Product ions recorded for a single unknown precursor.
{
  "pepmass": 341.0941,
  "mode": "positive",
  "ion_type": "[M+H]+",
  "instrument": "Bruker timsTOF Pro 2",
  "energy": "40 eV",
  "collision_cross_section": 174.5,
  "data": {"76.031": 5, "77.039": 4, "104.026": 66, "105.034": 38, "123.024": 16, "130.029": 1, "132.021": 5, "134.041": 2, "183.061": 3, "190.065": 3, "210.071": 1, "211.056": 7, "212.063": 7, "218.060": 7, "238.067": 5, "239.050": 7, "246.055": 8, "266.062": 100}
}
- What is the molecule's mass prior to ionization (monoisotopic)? 340.0859
- Deduce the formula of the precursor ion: C18H14FN2O4+
- Label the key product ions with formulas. 266.062 C16H9FNO2+, 246.055 C16H8NO2+, 218.060 C15H8NO+, 105.034 C7H5O+, 104.026 C7H4O+
- Calculated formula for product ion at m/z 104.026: C7H4O+
- Which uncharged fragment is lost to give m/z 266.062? C2H5NO2
- Substructure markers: 105.034 = benzoyl, 77.039 = phenyl
- Formula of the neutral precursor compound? C18H13FN2O4
- How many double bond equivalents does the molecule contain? 13
- Functional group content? ester, amide, benzene ring, aryl fluoride
- Can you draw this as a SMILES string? c1(-c2ncc(-c3ccccc3F)o2)ccccc1C(=O)OCC(N)=O
